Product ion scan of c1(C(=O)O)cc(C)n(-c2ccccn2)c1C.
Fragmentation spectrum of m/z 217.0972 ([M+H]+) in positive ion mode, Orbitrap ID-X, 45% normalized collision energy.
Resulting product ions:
[68.049,465] [91.054,115] [104.049,208] [117.057,105] [118.065,88] [130.065,137] [131.073,202] [132.080,155] [144.044,141] [144.080,302] [156.067,155] [171.091,450] [173.107,186] [199.086,215] [217.097,1000]
